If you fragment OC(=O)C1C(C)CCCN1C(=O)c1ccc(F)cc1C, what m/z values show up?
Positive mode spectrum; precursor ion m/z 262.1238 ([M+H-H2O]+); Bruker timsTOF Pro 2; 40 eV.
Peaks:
# M/Z | int | Ion
83.0293 | 5 | 
109.0444 | 55 | C7H6F+
135.0448 | 2 | C8H7O2+
137.0400 | 100 | C8H6FO+
